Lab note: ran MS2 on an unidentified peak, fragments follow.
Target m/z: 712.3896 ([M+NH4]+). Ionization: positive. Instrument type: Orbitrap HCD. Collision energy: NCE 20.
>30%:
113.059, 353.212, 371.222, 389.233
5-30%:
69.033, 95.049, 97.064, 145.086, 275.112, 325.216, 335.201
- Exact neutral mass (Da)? 694.3564
- Assign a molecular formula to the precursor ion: C36H58NO13+
- Major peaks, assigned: 389.233 C23H33O5+; 353.212 C23H29O3+; 113.059 C6H9O2+
- m/z 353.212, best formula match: C23H29O3+
- Which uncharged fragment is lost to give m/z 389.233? C13H25NO8
- Give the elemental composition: C36H54O13
- Hydrogen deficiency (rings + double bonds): 10
- Compound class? Steroids and steroid derivatives / Steroid lactones
- Pathway, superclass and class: Terpenoids / Steroids
- Functional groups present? lactone, aldehyde, alcohol, methoxy, glycoside, steroid-type tetracycle
- Top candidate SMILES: C12(O)CCC(C3=CC(=O)OC3)C1(C)CCC1C2CCC2CC(OC3CC(OC)C(OC4OC(CO)C(O)C(O)C4O)C(C)O3)CCC21C=O
- Which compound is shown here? Boivinide c
